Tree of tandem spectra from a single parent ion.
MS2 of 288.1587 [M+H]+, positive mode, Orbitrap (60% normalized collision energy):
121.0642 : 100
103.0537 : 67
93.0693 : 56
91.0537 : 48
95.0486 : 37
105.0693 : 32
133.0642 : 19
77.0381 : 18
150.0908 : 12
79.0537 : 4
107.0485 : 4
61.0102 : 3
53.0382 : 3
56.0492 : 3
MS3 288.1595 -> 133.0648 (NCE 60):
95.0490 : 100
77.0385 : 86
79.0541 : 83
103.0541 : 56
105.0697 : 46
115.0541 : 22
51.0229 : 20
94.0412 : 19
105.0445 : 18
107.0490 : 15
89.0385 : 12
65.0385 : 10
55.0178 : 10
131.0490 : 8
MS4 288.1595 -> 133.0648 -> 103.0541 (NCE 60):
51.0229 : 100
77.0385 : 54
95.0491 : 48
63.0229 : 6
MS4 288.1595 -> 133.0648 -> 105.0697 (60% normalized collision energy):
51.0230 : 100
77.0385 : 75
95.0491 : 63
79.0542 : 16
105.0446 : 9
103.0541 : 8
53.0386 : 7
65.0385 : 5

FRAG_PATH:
C17H22NO3+ -(C8H13NO2)-> C9H9O+ -(CH2O)-> C8H7+
C17H22NO3+ -(C8H13NO2)-> C9H9O+ -(CO)-> C8H9+
Q: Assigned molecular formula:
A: C17H21NO3
Q: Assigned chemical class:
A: Benzene and substituted derivatives / Phenethylamines
Q: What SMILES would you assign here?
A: CC(NCCc1ccc(O)cc1)C(O)c1ccc(O)cc1
Q: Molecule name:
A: ritodrine
